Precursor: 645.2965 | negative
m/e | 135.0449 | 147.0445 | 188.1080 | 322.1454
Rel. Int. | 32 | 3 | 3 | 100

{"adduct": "[2M-H]-", "formula": "C20H21NO3", "fragments": "322.1454 C20H20NO3-; 147.0445 C9H7O2-; 135.0449 C8H7O2-", "smiles": "O=C(N1CCOc2ccc(O)cc2C1)C1(c2ccccc2)CCC1", "instrument": "Bruker timsTOF Pro 2", "collision_energy": "20/40/60 eV combined", "ccs": "246.1"}
